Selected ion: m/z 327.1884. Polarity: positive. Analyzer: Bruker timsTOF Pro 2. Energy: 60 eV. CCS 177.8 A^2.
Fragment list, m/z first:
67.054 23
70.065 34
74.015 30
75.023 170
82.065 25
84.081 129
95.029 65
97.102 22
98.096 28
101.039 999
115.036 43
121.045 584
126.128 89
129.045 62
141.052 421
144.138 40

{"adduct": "[M+H]+", "precursor_ion": "C17H25F2N2O2+", "formula": "C17H24F2N2O2", "smiles": "CCC1(CO)CCN(C(=O)NC(C)c2ccc(F)cc2F)CC1"}
